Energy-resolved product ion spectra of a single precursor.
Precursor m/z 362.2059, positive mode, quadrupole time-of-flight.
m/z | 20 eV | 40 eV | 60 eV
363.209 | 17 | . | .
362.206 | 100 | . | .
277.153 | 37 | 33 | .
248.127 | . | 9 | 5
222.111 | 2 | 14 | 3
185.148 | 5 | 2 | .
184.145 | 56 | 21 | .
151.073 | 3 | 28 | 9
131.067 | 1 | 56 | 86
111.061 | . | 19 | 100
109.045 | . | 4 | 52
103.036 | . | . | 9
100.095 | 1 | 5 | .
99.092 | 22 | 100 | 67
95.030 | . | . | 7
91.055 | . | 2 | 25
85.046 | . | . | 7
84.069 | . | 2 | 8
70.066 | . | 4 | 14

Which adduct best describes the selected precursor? [M+H]+. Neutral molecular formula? C17H26F3N3O2. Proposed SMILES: C=CCNC(=O)CN1CCN(C(=O)C2CCCC(C(F)(F)F)C2)CC1.
